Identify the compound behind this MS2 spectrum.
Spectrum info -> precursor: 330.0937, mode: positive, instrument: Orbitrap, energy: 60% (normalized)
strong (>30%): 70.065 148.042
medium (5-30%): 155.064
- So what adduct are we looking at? [M+H]+
- So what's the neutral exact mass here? 329.0868
- What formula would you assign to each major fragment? 155.064 C7H11N2S+, 148.042 C5H10NO2S+, 70.065 C4H8N+
- Calculated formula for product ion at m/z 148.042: C5H10NO2S+
- Neutral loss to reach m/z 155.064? C6H9NO3S
- What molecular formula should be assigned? C13H19N3O3S2
- Structure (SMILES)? O=S(C)(=O)N1CCCC1C(=O)Nc1nc2c(s1)CCCC2
